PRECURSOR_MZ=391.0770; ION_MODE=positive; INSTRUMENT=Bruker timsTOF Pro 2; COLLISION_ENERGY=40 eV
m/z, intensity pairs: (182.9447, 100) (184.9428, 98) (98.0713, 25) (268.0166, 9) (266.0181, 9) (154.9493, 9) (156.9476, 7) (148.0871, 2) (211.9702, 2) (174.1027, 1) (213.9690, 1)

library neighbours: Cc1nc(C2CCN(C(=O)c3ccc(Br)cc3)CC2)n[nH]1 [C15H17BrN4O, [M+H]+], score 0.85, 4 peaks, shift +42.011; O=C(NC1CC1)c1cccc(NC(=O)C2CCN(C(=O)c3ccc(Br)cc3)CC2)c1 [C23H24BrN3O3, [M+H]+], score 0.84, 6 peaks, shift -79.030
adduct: [M+H]+
formula: C17H19BrN4O2
fragments: 266.0181 C12H13BrNO+, 182.9447 C7H4BrO+, 154.9493 C6H4Br+, 98.0713 C4H8N3+
groups: amide, benzene ring, piperidine, pyrazole, aryl bromide
smiles: Cn1ccc(NC(=O)C2CCN(C(=O)c3ccc(Br)cc3)CC2)n1
